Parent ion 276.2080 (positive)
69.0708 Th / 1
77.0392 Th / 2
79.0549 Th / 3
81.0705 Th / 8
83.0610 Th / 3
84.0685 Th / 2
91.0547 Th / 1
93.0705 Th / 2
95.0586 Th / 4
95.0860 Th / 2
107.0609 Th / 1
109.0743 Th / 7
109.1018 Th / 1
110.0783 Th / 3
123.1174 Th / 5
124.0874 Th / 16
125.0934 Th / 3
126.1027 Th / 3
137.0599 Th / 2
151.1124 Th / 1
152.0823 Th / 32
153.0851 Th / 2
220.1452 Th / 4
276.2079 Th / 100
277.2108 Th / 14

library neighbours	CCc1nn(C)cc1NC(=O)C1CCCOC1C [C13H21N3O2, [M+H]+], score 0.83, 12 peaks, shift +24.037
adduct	[M+H]+
candidate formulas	C13H26FN3O2 (-0.7 ppm), C15H30ClNO (-3.2 ppm), C16H25N3O (+3.5 ppm), C9H22FN9 (+9.1 ppm); 6 CHNOPSFCl formulas within 10 ppm
formula	C16H25N3O
smiles	c1(NC(=O)C2C(C=C(C)C)C2(C)C)c(C)nn(C)c1C
name	2,2-dimethyl-3-(2-methylprop-1-en-1-yl)-N-(1,3,5-trimethyl-1H-pyrazol-4-yl)cyclopropane-1-carboxamide
instrument	Bruker timsTOF Pro 2
collision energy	stepped 20/40/60 eV
ccs	179.3
